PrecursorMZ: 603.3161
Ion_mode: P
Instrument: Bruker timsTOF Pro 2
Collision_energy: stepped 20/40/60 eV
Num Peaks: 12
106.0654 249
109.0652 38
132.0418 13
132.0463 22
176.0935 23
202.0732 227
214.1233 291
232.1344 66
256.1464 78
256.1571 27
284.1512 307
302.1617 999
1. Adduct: [2M+H]+
2. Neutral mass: 301.1539
3. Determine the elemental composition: C15H19N5O2
4. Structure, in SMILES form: O=C(Nc1ccc(Cc2nnn[nH]2)cc1)C1(O)CCCCC1
5. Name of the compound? 1-hydroxy-N-{4-[(1H-1,2,3,4-tetrazol-5-yl)methyl]phenyl}cyclohexane-1-carboxamide
